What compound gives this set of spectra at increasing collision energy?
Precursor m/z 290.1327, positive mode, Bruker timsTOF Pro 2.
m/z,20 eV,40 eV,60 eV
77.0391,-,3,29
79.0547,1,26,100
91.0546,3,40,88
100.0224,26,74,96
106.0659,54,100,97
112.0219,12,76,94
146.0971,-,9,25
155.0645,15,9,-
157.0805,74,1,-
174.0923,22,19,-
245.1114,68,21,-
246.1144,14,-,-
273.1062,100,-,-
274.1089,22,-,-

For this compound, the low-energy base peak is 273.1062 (C15H17N2OS+) and the high-energy base peak is 79.0547 (C6H7+).
adduct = [M+H]+
fragments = 273.1062 C15H17N2OS+, 245.1114 C14H17N2S+, 174.0923 C11H12NO+, 157.0805 C7H13N2S+, 155.0645 C7H11N2S+, 146.0971 C10H12N+, 112.0219 C5H6NS+, 106.0659 C7H8N+
formula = C15H19N3OS
smiles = CCN(CCc1nccs1)C(=O)C(N)c1ccccc1
